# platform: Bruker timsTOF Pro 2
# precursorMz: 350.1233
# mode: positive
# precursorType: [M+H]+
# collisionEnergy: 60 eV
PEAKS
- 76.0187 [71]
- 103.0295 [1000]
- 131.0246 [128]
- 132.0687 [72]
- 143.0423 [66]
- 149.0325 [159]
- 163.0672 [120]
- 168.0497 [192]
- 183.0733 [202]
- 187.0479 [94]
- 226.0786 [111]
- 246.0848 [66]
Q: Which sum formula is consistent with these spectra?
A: C16H14F3N5O
Q: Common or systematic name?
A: 5-cyano-N-{[2-(trifluoromethyl)-5H,6H,7H,8H-imidazo[1,2-a]pyridin-6-yl]methyl}pyridine-2-carboxamide
Q: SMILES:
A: N#Cc1ccc(C(=O)NCC2CCc3nc(C(F)(F)F)cn3C2)nc1
